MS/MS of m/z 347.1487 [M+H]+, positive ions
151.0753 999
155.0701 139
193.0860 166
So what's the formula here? C19H22O6
Compound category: Linear 1,3-diarylpropanoids / Chalcones and dihydrochalcones
Structure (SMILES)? COc1cc(O)c(C(=O)CCc2ccc(OC)c(OC)c2)c(OC)c1
Title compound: 3-(3,4-dimethoxyphenyl)-1-(2-hydroxy-4,6-dimethoxyphenyl)propan-1-one
Taxa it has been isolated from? Garcinia nervosa
MS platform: Orbitrap ID-X
Collision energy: NCE 20
